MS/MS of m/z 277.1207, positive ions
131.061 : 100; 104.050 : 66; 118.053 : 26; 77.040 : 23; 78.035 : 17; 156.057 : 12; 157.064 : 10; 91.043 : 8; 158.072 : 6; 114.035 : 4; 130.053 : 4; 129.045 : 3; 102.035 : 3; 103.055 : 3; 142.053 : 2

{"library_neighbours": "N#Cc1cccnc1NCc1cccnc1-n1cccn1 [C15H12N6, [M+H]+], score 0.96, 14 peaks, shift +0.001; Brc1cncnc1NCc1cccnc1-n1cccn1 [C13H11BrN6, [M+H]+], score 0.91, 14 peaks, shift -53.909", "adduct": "[M+H]+", "neutral_mass": "276.1123", "candidate_formulas": "C12H13FN6O (-0.2 ppm), C15H12N6 (+3.9 ppm), C12H16N6S (-8.3 ppm); 27 CHNOPSFCl formulas within 10 ppm", "formula": "C15H12N6", "fragments": "158.072 C9H8N3+, 157.064 C9H7N3+, 156.057 C9H6N3+, 129.045 C8H5N2+, 91.043 C6H5N+, 78.035 C5H4N+, 77.040 C6H5+", "name": "6-({[2-(1H-pyrazol-1-yl)pyridin-3-yl]methyl}amino)pyridine-3-carbonitrile", "smiles": "N#Cc1ccc(NCc2cccnc2-n2cccn2)nc1", "instrument": "Bruker timsTOF Pro 2", "collision_energy": "60 eV"}
